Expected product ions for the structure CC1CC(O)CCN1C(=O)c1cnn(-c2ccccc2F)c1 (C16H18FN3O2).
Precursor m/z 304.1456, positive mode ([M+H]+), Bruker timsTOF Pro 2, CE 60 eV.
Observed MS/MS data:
95.030   23 = C6H4F+
107.030   28
114.035   21
122.041   51
134.041   69
141.046   20
161.051   21 = C9H6FN2+
189.047   100 = C10H6FN2O+
